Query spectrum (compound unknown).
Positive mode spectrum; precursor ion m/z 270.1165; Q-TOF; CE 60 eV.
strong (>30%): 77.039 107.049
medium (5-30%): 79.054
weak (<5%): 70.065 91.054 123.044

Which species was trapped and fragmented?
[M+H]+
Predicted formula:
C13H19NO3S
Report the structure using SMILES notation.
c1(OCC)cc(C)ccc1S(=O)(=O)N1CCCC1
